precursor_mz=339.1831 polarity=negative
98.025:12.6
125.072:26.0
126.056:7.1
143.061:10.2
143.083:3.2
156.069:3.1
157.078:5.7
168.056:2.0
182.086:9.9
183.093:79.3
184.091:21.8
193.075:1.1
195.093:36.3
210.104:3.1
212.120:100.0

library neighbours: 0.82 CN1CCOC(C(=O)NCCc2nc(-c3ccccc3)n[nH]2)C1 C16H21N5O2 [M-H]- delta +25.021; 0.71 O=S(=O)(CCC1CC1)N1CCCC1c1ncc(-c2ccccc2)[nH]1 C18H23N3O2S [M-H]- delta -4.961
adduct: [M-H]-
formula: C19H24N4O2
fragments: 212.120 C13H14N3-, 195.093 C13H11N2-, 183.093 C12H11N2-, 182.086 C12H10N2-, 143.061 C9H7N2-, 126.056 C6H8NO2-, 125.072 C6H9N2O-, 98.025 C4H4NO2-
smiles: CCNC(=O)CCC(=O)N1CCCC1c1nc(-c2ccccc2)c[nH]1
instrument: Bruker timsTOF Pro 2
collision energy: 40 eV
ccs: 184.3
